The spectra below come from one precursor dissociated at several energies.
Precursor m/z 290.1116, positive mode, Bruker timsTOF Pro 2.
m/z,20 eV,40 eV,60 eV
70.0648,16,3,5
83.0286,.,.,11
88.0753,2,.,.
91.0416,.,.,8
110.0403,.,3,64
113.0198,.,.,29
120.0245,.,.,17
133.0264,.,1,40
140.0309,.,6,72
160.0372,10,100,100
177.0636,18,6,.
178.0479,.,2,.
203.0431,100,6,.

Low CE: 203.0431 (C8H6F3N2O+) most intense. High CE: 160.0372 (C7H5F3N+) most intense.
Question: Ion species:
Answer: [M+H]+
Question: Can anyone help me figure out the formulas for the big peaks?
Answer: 203.0431 C8H6F3N2O+; 177.0636 C7H8F3N2+; 160.0372 C7H5F3N+; 140.0309 C7H4F2N+; 120.0245 C7H3FN+; 113.0198 C6H3F2+; 110.0403 C6H5FN+; 70.0648 C4H8N+
Question: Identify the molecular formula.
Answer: C12H14F3N3O2
Question: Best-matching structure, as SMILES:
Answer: O=C(NCc1cccc(C(F)(F)F)n1)NC1CC1CO
